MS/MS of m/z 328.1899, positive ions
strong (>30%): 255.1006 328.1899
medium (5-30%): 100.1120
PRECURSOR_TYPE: [M+H]+. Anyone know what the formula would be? C15H26ClN5O. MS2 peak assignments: 255.1006 C11H16ClN4O+; 100.1120 C6H14N+. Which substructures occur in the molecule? tertiary amine, piperazine, aryl chloride. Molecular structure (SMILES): CCN(CC)CCn1ncc(N2CCN(C)CC2)c(Cl)c1=O. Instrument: Orbitrap ID-X. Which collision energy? 20% (normalized).
